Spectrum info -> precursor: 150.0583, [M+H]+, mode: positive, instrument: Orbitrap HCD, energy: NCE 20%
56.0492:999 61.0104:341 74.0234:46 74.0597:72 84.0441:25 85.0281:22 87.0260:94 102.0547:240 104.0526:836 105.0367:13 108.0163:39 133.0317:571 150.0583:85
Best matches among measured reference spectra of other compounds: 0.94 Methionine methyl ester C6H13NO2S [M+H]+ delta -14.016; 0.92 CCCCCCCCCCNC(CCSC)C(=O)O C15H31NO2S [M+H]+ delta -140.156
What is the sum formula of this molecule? C5H11NO2S
NPClassifier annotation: Amino acids and Peptides > Small peptides
Can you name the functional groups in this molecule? carboxylic acid, primary amine, thioether
What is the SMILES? CSCCC(N)C(=O)O
Molecule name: methionine
Where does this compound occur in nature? Caenorhabditis elegans, Homo sapiens, Escherichia coli, Saccharomyces cerevisiae, among others
